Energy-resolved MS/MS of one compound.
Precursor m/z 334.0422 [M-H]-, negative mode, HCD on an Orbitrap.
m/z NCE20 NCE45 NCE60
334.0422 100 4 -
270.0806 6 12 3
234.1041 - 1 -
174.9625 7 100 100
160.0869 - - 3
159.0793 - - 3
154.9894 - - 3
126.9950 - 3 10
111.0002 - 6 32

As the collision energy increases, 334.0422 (C15H13ClN3O2S-) gives way to 174.9625 (C6H4ClO2S-) as the dominant ion.
FRAGMENTS	174.9625 C6H4ClO2S-, 111.0002 C6H4Cl-
FORMULA	C15H14ClN3O2S
SMILES	Cc1cc2nc(NS(=O)(=O)c3ccc(Cl)cc3)[nH]c2cc1C
